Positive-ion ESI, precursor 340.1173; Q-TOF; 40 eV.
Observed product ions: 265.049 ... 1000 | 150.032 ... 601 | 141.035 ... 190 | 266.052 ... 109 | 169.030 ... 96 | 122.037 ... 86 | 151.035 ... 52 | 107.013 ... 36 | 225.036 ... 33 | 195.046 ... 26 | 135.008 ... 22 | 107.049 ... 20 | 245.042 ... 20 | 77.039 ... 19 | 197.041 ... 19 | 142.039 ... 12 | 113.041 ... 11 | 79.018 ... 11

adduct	[M+H]+
neutral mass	339.1094
precursor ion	C14H18F4NO4+
fragments	265.049 C11H9F4O3+, 150.032 C8H6O3+, 122.037 C7H6O2+
formula	C14H17F4NO4
rdbe	5
groups	amide, alcohol, methoxy, benzene ring
smiles	CC(O)CNC(=O)c1cc(OC)ccc1OCC(F)(F)C(F)F
